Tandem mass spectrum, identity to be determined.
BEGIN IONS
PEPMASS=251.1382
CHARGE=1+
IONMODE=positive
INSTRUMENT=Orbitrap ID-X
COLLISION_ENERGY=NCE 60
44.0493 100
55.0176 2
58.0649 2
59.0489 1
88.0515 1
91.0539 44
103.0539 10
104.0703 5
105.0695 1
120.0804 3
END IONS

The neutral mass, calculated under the [M+H]+ assumption, is 251.1382 - 1.0073 = 250.1309 Da.
Only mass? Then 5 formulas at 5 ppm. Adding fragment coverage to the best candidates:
C8H19ClN6O +0.1 ppm, 62%
C7H19N6O2P +0.9 ppm, 74%
C11H20F2N2S -2.4 ppm, 60%
C13H18N2O3 -3.3 ppm, 100%
C13H21ClF2 +3.8 ppm, 0%
C13H18N2O3 is favoured by the fragmentation data (-3.3 ppm; RDBE 6).
Explained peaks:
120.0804 C8H10N+, loss of C5H9NO3
104.0703 C4H10NO2+, loss of C9H9NO
103.0539 C8H7+, loss of C5H12N2O3
91.0539 C7H7+, loss of C6H12N2O3; benzyl/tropylium
44.0493 C2H6N+, loss of C11H13NO3
Substructures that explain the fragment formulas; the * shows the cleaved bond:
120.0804 *C(CN)c1ccccc1
104.0703 *NC(C)C(=O)OC
103.0539 *CC(*)c1ccccc1
91.0539 *C(*)c1ccccc1
Taken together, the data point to COC(=O)C(C)NC(=O)C(CN)c1ccccc1 (C13H18N2O3).
